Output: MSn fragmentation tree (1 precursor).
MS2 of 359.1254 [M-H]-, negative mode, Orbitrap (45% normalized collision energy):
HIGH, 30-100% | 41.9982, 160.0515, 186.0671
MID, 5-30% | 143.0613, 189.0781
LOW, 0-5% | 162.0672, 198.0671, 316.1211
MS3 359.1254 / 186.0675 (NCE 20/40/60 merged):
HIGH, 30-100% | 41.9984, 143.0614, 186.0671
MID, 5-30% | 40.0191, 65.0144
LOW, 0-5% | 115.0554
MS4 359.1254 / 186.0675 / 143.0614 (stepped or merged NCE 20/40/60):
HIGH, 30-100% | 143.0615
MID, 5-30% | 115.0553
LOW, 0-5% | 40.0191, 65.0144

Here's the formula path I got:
C19H15N6O2-, minus C9H7N3O gives C10H8N3O-, minus CHNO gives C9H7N2-
formula	C19H16N6O2
smiles	O=C(c1cc(-c2ccccc2)n[nH]1)N1CCc2nc3cc[nH]n3c(=O)c2C1
